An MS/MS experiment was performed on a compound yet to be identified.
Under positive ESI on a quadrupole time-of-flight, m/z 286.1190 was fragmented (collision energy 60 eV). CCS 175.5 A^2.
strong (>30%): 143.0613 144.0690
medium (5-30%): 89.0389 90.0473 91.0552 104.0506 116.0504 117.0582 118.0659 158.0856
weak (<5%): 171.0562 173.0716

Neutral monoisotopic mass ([M+H]+): 286.1190 - 1.0073 = 285.1117 Da
Accurate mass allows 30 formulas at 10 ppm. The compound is C15H15N3O3 (+1.3 ppm, 10 rings plus double bonds).
Given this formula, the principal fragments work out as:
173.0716 C10H9N2O+, loss of C5H7NO2
171.0562 C10H7N2O+, loss of C5H9NO2
144.0690 C9H8N2+, loss of C6H8NO3
143.0613 C9H7N2+, loss of C6H9NO3
118.0659 C8H8N+, loss of C7H8N2O3
117.0582 C8H7N+, loss of C7H9N2O3
116.0504 C8H6N+, loss of C7H10N2O3
104.0506 C7H6N+, loss of C8H10N2O3
89.0389 C7H5+, loss of C8H11N3O3
Cleaved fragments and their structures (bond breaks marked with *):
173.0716 *C(=O)c1ccc(-n2ccnc2)cc1
171.0562 *C(=O)c1ccc(-n2ccnc2)cc1
144.0690 *c1ccc(-n2ccnc2)cc1
143.0613 *c1ccc(-n2ccnc2)cc1
Compound: (2R)-1-[4-(1H-imidazol-1-yl)benzoyl]pyrrolidine-2-carboxylic acid. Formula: C15H15N3O3. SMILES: O=C(O)C1CCCN1C(=O)c1ccc(-n2ccnc2)cc1.
